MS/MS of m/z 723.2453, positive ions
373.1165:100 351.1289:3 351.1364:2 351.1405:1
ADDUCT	[2M+Na]+
FORMULA	C17H19FN2O5
PRECURSOR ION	C34H38F2N4NaO10+
INSTRUMENT	Bruker timsTOF Pro 2
COLLISION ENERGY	20 eV
CCS	262.3
